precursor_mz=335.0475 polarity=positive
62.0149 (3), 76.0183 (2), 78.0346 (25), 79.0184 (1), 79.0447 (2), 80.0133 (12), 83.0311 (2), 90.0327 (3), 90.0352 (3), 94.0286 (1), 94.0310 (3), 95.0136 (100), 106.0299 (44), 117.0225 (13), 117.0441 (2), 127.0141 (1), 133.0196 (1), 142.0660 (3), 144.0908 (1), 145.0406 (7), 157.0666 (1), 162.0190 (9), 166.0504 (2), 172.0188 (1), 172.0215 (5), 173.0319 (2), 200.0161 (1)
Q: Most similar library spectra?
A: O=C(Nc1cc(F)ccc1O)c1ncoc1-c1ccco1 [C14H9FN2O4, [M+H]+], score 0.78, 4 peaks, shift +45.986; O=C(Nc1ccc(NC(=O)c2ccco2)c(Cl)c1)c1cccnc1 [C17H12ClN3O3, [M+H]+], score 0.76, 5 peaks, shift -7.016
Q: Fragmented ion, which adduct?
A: [M+H]+
Q: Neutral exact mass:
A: 334.0401
Q: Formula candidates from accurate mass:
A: C15H8F2N2O5 (+0.3 ppm), C11H7FN8O2S (+1.7 ppm), C10H8F6N2O4 (+4.2 ppm), C14H11F4O3P (+6.1 ppm); 115 CHNOPSFCl formulas within 10 ppm
Q: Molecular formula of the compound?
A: C15H8F2N2O5
Q: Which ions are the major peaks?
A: 172.0215 C7H4F2NO2+, 162.0190 C8H4NO3+, 80.0133 C4H2NO+
Q: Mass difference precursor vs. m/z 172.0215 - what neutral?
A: C8H5NO3
Q: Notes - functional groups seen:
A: amide, benzene ring, furan
Q: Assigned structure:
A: O=C(Nc1ccc2c(c1)OC(F)(F)O2)c1cc(-c2ccco2)on1
Q: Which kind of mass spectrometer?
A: Bruker timsTOF Pro 2
Q: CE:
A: 60 eV
Q: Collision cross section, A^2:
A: 173.6
